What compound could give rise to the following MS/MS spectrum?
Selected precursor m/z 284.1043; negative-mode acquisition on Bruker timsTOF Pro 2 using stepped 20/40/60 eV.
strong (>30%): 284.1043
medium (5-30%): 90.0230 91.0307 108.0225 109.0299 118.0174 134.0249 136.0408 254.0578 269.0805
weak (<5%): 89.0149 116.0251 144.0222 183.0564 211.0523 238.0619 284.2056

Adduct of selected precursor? [M-H]-
Give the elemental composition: C15H15N3O3
State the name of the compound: 4-cyano-N-[(2,5-dimethoxyphenyl)methyl]-1H-pyrrole-2-carboxamide
Structure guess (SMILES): COc1ccc(OC)c(CNC(=O)c2cc(C#N)c[nH]2)c1
